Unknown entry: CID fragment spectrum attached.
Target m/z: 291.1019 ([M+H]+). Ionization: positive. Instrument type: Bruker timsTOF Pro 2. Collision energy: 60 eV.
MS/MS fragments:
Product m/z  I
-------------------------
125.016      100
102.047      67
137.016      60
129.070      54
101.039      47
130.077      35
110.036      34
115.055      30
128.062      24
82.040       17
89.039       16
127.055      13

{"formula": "C14H15ClN4O", "smiles": "O=C(Nc1cn[nH]c1)NC1(c2ccc(Cl)cc2)CCC1"}
